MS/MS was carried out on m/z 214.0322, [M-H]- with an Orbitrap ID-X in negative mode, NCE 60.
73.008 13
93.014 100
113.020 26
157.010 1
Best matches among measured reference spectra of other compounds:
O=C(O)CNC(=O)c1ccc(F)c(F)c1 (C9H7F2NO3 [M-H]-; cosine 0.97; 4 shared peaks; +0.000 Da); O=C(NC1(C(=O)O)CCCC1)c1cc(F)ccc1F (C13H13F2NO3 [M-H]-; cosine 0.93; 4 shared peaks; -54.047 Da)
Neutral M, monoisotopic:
215.0394
Give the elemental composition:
C9H7F2NO3
MS2 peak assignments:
113.020 C6H3F2-; 93.014 C6H2F-; 73.008 C6H-
How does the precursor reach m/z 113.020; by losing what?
C3H3NO3
IHD?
6
Structural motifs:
carboxylic acid, amide, benzene ring, aryl fluoride
State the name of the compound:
2-[(3,5-difluorophenyl)formamido]acetic acid
Write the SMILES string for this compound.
O=C(O)CNC(=O)c1cc(F)cc(F)c1
